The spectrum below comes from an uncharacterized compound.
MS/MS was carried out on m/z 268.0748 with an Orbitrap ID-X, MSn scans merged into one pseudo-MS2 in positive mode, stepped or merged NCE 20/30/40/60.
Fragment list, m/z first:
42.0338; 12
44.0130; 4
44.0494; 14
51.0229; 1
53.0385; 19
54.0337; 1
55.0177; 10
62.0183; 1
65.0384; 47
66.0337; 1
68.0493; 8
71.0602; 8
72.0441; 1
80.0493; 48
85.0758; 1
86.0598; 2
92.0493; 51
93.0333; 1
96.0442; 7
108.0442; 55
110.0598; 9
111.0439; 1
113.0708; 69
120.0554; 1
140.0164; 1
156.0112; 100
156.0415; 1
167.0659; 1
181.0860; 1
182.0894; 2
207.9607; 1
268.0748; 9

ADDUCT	[M+H]+
FORMULA	C11H13N3O3S
SMILES	Cc1noc(NS(=O)(=O)c2ccc(N)cc2)c1C
NAME	sulfisoxazole
